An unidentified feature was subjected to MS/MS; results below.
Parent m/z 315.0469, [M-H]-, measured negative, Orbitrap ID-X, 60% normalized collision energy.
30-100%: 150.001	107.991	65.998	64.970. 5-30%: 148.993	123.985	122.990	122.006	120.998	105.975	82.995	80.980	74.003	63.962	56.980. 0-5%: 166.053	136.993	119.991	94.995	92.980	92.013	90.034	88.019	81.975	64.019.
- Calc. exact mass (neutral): 316.0551
- Elemental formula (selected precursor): C12H15N2O4S2-
- Key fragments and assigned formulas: 150.001 C7H4NOS-; 82.995 C4H3S-; 65.998 C3NO-; 64.970 HO2S-; 63.962 O2S-
- Propose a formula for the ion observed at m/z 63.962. O2S-
- Loss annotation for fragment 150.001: C5H11NO3S
- Candidate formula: C12H16N2O4S2
- Anyone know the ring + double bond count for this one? 6
- Substructures: sulfonamide; thiophene
- Resolved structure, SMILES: CCOCCCNS(=O)(=O)c1cc(-c2ccno2)cs1
